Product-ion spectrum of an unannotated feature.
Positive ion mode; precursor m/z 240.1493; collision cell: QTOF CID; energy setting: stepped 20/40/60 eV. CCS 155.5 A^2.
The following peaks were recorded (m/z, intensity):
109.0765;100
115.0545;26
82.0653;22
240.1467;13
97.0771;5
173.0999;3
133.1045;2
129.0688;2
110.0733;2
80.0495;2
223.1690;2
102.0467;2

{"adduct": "[M+H]+", "neutral_mass": "239.1422", "precursor_ion": "C15H18N3+", "fragments": "115.0545 C9H7+; 109.0765 C6H9N2+; 97.0771 C5H9N2+", "formula": "C15H17N3", "smiles": "C#Cc1ccc(CNCc2c(C)n[nH]c2C)cc1", "name": "[(3,5-dimethyl-1H-pyrazol-4-yl)methyl][(4-ethynylphenyl)methyl]amine"}
